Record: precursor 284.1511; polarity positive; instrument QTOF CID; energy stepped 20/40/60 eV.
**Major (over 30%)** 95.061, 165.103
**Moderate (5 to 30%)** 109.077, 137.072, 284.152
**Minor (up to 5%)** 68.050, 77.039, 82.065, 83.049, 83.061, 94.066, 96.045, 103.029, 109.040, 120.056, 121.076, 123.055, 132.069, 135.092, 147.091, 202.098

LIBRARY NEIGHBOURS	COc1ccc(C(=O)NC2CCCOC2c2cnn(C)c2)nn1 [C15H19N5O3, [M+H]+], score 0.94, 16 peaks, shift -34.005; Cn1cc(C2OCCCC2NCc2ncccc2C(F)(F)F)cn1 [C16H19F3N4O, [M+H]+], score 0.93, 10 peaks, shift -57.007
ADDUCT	[M+H]+
CANDIDATE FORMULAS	C12H26FNOS2 (-0.6 ppm), C7H19ClFN9 (+0.8 ppm), C15H17N5O (+1.8 ppm); 16 CHNOPSFCl formulas within 10 ppm
FORMULA	C15H17N5O
FRAGMENTS	165.103 C9H13N2O+; 137.072 C7H9N2O+; 120.056 C6H6N3+; 109.077 C6H9N2+; 95.061 C5H7N2+; 83.061 C4H7N2+
SMILES	Cn1cc(C2OCCCC2Nc2ccc(C#N)cn2)cn1
